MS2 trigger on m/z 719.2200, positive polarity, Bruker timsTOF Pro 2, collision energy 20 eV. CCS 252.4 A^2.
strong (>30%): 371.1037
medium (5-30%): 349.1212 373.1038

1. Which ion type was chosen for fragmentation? [2M+Na]+
2. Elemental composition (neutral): C17H20N2O4S
